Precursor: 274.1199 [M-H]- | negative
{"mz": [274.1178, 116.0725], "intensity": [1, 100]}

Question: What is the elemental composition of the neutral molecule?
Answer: C14H17N3O3
Question: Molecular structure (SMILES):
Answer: c1cccc2c(CC(=O)N(CC)C(C)C(=O)O)cnn12
Question: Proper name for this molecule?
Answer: 2-(N-ethyl-2-{pyrazolo[1,5-a]pyridin-3-yl}acetamido)propanoic acid
Question: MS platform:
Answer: Bruker timsTOF Pro 2
Question: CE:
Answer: 20 eV
Question: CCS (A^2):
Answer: 165.8
